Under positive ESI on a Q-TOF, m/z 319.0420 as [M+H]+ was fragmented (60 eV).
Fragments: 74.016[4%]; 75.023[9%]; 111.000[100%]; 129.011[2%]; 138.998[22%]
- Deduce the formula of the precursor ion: C14H12ClN4OS+
- What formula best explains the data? C14H11ClN4OS
- how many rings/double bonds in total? 11
- Anyone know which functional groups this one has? amide, benzene ring, pyrazole, thiazole, aryl chloride
- Identify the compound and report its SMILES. Cn1cc(-c2csc(NC(=O)c3cccc(Cl)c3)n2)cn1
